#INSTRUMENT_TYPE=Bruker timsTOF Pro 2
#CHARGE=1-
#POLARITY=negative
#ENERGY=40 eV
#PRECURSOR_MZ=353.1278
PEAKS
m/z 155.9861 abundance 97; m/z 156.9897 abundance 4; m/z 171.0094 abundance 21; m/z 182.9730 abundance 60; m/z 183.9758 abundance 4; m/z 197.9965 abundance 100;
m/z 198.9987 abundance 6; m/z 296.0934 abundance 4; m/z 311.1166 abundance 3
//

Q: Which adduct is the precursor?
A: [M-H]-
Q: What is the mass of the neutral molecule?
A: 354.1346
Q: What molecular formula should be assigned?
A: C17H23ClN2O4
Q: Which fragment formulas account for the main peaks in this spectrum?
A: 311.1166 C15H20ClN2O3-; 197.9965 C8H5ClNO3-
Q: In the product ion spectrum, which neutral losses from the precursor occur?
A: C2H2O (ketene) to 311.1166
Q: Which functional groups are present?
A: amide, methoxy, benzene ring, aryl chloride
Q: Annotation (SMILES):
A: COc1cc(OC)c(NC(=O)C(NC(C)=O)C2CCCC2)cc1Cl
